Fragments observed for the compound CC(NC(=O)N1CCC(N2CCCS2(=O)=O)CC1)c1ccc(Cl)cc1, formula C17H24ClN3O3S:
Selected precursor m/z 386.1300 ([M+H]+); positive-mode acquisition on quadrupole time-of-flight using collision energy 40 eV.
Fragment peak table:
# + [≤ 5 %]
77.0392 [C6H5+]
# ++ [5–30 %]
122.0282 [C3H8NO2S+], 103.0550 [C8H7+], 205.1020, 160.0440 [C6H10NO2S+], 110.0610 [C6H8NO+], 139.0881 [C7H11N2O+], 127.0868 [C6H11N2O+], 112.0764 [C6H10NO+]
# +++ [> 30 %]
203.0494, 139.0320, 84.0813 [C5H10N+], 231.0811
Collision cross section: 263.3
